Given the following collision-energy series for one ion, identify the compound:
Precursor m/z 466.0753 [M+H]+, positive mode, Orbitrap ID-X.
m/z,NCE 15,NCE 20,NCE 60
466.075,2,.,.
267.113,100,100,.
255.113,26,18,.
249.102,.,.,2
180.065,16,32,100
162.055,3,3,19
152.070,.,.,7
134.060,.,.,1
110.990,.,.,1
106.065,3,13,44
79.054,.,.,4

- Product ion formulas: 267.113 C16H15N2O2+; 255.113 C15H15N2O2+; 162.055 C9H8NO2+; 106.065 C7H8N+
- Deduce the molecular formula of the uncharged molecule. C23H20BrN3O3
- Structure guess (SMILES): O=C(NCc1ccc(NC(=O)c2cc3c([nH]c2=O)CCC3)cc1)c1ccc(Br)cc1
